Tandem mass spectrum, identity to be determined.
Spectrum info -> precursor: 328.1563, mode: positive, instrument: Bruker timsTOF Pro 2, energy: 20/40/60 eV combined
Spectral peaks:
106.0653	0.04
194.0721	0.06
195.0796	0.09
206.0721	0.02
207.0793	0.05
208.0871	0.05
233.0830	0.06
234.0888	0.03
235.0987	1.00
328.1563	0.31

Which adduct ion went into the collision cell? [M+H]+
Formula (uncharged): C20H17N5
Inferred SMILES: Cc1cc(NCCc2ccccn2)n2c(nc3ccccc32)c1C#N
